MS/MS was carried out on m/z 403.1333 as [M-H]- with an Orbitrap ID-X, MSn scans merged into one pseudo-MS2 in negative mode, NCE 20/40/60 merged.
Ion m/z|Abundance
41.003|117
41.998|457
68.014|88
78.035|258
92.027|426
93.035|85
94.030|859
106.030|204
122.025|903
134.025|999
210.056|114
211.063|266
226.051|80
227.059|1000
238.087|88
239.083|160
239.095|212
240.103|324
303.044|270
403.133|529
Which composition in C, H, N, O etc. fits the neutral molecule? C20H24N2O5S
Identify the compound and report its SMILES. CCOc1cccc(C(=O)Nc2ccc(S(=O)(=O)NCC3CCCO3)cc2)c1
